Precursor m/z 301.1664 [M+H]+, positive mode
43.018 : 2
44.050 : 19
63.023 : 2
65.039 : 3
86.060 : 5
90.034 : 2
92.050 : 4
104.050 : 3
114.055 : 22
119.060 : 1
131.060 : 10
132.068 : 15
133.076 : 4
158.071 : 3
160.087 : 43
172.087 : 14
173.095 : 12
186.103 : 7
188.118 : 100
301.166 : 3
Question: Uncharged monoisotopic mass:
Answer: 300.1586
Question: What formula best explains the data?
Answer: C16H20N4O2
Question: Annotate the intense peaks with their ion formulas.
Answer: 188.118 C11H14N3+, 160.087 C9H10N3+, 114.055 C5H8NO2+
Question: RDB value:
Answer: 9
Question: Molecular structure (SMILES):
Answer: CC(=O)N(C)CC(=O)N1CCCc2c1ccc1c2ncn1C
Question: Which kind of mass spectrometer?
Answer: Orbitrap ID-X, MSn scans merged into one pseudo-MS2
Question: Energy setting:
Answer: NCE 15/20/40/60 merged
